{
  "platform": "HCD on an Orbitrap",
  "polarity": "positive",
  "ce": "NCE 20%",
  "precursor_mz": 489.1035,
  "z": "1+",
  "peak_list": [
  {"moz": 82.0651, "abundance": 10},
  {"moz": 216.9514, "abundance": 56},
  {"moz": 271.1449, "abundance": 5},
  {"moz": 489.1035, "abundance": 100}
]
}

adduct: [M+H]+
precursor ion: C23H26IN2O2+
formula: C23H25IN2O2
groups: imide, tertiary amine, benzene ring, piperidine
name: mAChR-IN-1
smiles: O=C1CCC(c2ccccc2)(C2CCN(Cc3ccc(I)cc3)CC2)C(=O)N1
